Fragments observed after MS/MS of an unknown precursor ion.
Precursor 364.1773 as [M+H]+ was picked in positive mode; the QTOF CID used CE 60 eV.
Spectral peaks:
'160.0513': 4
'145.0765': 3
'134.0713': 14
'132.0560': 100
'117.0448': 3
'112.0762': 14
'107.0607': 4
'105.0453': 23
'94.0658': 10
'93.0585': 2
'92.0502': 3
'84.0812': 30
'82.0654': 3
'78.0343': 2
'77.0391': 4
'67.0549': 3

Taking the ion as [M+H]+, the neutral mass is 364.1773 - 1.0073 = 363.1700 Da.
Note: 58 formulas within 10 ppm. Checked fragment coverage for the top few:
C20H21N5O2 +1.4 ppm, 100%
C17H22FN5O3 -1.8 ppm, 100%
C18H26N3O3P -3.2 ppm, 100%
Rather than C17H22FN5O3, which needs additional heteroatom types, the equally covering C20H21N5O2 is selected (+1.4 ppm, RDBE 13).
Top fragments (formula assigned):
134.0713 C7H8N3+, loss of C13H14N2O2
132.0560 C7H6N3+, loss of C13H16N2O2
112.0762 C6H10NO+, loss of C14H12N4O
105.0453 C6H5N2+, loss of C14H17N3O2
84.0812 C5H10N+, loss of C15H12N4O2; tetrahydropyridinium (piperidine type)
The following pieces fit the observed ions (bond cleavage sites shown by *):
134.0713 *Nc1ccc2[nH]ncc2c1
132.0560 *Nc1ccc2[nH]ncc2c1
84.0812 *C1CCN(*)CC1
All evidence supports C20H21N5O2 with the connectivity N(C(=O)C1CCN(C(=O)Nc2ccccc2)CC1)c1ccc2[nH]ncc2c1.
